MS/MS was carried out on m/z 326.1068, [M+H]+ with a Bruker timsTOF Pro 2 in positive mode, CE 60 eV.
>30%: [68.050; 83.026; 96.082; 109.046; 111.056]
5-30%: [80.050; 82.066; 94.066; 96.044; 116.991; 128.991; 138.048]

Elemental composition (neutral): C15H17ClFN3O2. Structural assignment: Clc1cc(F)ccc1OCCN1CCC(c2nc(C)no2)C1.
